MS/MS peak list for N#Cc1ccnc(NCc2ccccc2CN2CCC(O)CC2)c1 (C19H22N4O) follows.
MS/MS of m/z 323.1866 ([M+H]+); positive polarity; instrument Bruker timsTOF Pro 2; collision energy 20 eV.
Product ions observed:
30-100%: 204.1389 [C13H18NO+], 222.1033 [C14H12N3+], 323.1873 [C19H23N4O+]
0-5%: 105.0706 [C8H9+]
